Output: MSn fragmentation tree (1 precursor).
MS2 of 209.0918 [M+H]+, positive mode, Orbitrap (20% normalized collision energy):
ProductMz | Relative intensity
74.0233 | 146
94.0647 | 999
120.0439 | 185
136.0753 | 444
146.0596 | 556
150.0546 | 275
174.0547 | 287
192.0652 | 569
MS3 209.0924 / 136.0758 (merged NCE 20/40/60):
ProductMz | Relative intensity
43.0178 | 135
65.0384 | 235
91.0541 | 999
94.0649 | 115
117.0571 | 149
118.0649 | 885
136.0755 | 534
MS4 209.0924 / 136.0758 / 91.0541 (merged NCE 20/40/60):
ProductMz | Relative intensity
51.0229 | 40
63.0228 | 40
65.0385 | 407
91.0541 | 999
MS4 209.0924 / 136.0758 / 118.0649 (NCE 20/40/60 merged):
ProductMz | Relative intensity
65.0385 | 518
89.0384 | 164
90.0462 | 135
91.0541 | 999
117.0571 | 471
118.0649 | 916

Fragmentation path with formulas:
C10H13N2O3+, minus C2H3NO2 gives C8H10NO+, minus CH3NO gives C7H7+
C10H13N2O3+, minus C2H3NO2 gives C8H10NO+, minus H2O gives C8H8N+
Q: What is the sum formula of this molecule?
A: C10H12N2O3
Q: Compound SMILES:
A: c1ccc(C(=O)CC(N)C(=O)O)c(N)c1
Q: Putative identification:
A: kynurenine
Q: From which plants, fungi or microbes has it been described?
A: Homo sapiens
